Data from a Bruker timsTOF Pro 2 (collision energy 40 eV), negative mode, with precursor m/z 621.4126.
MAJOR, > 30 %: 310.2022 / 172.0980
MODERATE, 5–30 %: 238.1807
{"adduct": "[2M-H]-", "formula": "C17H29NO4", "fragments": "310.2022 C17H28NO4-, 238.1807 C14H24NO2-, 172.0980 C8H14NO3-", "name": "3-[2-(3-methylcyclohexyl)-N-(oxan-4-yl)acetamido]propanoic acid", "smiles": "CC1CCCC(CC(=O)N(CCC(=O)O)C2CCOCC2)C1"}
